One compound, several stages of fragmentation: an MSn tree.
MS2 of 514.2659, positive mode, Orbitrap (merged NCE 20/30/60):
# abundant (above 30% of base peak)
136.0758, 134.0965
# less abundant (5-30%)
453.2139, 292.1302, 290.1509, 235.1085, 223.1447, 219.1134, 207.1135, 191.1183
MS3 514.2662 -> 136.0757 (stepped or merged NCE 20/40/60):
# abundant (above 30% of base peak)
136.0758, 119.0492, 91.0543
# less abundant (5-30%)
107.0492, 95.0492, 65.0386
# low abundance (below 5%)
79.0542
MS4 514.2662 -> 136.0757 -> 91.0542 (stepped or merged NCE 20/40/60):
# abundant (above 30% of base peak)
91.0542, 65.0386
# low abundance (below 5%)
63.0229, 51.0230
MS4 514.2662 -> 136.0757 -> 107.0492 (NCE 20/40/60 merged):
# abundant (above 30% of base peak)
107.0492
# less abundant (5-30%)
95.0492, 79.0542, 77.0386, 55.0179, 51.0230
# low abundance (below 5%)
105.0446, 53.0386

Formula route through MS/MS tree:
C26H36N5O6+ -(C18H26N4O5)-> C8H10NO+ -(CH3NO)-> C7H7+
C26H36N5O6+ -(C18H26N4O5)-> C8H10NO+ -(CH3N)-> C7H7O+
Precursor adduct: [M+H]+. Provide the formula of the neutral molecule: C26H35N5O6. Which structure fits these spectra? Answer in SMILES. CC(NC(=O)C(N)Cc1ccc(O)cc1)C(=O)NCC(=O)N(C)C(Cc1ccccc1)C(=O)NCCO. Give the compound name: DAMGO.
